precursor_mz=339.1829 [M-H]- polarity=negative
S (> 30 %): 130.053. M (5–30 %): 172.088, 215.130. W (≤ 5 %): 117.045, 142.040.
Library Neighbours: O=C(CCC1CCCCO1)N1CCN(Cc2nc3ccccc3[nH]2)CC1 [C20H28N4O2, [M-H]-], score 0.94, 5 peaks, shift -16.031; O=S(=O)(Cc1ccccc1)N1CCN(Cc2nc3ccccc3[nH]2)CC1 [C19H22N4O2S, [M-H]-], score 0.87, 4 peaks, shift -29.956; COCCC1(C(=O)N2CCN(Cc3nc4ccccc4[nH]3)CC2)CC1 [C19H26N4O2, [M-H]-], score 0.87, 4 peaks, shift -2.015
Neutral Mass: 340.1899
Formula: C19H24N4O2
Smiles: O=C(C1CC2CCC1O2)N1CCN(Cc2nc3ccccc3[nH]2)CC1
Instrument: Bruker timsTOF Pro 2
Collision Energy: 60 eV
Ccs: 185.6
